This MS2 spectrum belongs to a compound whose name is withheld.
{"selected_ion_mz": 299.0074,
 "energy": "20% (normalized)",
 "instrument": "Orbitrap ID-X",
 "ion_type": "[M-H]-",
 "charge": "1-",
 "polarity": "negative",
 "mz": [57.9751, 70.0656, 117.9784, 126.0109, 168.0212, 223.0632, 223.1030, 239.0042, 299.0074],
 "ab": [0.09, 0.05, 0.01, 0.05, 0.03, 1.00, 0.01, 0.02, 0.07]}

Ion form [M-H]-; neutral M computed as 299.0074 + 1.0073 = 300.0147.
We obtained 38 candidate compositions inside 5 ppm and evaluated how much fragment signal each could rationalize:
C8H11F2N2O4PS +0.5 ppm, 20%
C7H13ClF4N2S2 +0.7 ppm, 93%
C10H9FN4O2S2 -1.4 ppm, 99%
C11H13N2O2PS2 -3.1 ppm, 99%
C12H13ClN2OS2 -3.7 ppm, 99%
Peak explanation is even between C12H13ClN2OS2 and C10H9FN4O2S2. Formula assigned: C12H13ClN2OS2 (-3.7 ppm, RDBE 7).
Annotated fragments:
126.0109 C6H5ClN-, loss of C6H7NOS2
57.9751 CNS-, loss of C11H12ClNOS
Fragment-to-structure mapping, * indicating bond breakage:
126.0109 *Nc1ccc(Cl)cc1
Formula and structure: C12H13ClN2OS2; O=C(CCSC1=NCCS1)Nc1ccc(Cl)cc1
